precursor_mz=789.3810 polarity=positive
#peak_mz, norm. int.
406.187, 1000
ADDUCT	[2M+Na]+
NEUTRAL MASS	383.1957
FORMULA	C20H25N5O3
PRECURSOR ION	C40H50N10NaO6+
INSTRUMENT	Bruker timsTOF Pro 2
COLLISION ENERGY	40 eV
CCS	279.2
